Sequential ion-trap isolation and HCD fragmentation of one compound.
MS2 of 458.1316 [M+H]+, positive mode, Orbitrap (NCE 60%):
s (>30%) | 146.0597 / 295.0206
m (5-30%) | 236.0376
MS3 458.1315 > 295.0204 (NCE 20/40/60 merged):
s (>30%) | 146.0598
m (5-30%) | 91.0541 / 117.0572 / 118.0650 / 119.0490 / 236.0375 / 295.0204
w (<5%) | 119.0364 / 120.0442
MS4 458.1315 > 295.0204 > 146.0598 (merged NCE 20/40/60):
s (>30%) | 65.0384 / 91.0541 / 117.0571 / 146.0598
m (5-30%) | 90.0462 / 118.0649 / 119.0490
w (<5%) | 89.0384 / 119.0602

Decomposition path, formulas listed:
C21H24N5O3S2+ -(C9H13N3)-> C12H11N2O3S2+ -(C3H3NO2S2)-> C9H8NO+
Neutral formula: C21H23N5O3S2. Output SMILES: O=C(c1ccc(NC2=NC3CS(=O)(=O)CC3S2)cc1)N1CCN(c2ccccn2)CC1.
